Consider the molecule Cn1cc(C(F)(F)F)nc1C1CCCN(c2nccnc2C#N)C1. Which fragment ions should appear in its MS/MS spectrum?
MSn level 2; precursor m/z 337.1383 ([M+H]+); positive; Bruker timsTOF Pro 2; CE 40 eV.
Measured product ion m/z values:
BEGIN PEAKS
133.052 -> I=498
147.067 -> I=443
156.057 -> I=216
163.048 -> I=479
173.083 -> I=999
177.068 -> I=348
183.073 -> I=273
187.098 -> I=311
197.089 -> I=364
203.080 -> I=553
205.095 -> I=312
217.095 -> I=995
277.121 -> I=502
297.126 -> I=301
317.133 -> I=764
337.139 -> I=194
END PEAKS
CCS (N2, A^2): 169.5
